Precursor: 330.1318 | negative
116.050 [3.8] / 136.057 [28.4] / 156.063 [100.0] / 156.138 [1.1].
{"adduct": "[M-H]-", "neutral_mass": "331.1384", "formula": "C19H19F2NO2", "fragments": "156.063 C8H8F2N-, 136.057 C8H7FN-, 116.050 C8H6N-", "smiles": "CC(F)(F)c1cccc(NC(=O)CC2OCCc3ccccc32)c1", "instrument": "Bruker timsTOF Pro 2", "collision_energy": "40 eV", "ccs": "182.0"}
